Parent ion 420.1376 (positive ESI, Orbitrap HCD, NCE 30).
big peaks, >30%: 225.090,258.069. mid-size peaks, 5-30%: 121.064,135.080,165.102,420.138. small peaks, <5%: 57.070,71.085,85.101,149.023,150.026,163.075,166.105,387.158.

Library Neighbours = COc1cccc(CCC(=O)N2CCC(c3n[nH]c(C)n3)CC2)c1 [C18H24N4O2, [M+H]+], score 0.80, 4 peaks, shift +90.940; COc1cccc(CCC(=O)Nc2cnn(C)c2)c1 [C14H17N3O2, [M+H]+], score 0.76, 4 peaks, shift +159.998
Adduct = [M+H]+
Formula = C23H21N3O3S
Rdbe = 15
Smiles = N1(C)C(=O)c2cccnc2Sc2cc(NC(=O)CCc3cccc(OC)c3)ccc21
